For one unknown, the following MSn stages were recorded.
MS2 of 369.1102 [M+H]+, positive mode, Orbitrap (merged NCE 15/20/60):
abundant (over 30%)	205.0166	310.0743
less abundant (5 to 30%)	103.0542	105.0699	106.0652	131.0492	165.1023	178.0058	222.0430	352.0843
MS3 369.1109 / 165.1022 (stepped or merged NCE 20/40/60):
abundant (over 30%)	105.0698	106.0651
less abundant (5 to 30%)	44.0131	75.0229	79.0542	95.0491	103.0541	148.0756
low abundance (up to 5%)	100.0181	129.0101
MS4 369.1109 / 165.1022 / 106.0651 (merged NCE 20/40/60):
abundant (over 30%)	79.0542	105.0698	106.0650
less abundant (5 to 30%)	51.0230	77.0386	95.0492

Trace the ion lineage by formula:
C19H18ClN4O2+, minus C10H5ClN2O gives C9H13N2O+, minus C2H5NO gives C7H8N+
{"formula": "C19H17ClN4O2", "smiles": "NC(=O)CC(NC(=O)c1cn[nH]c1-c1ccccc1Cl)c1ccccc1"}
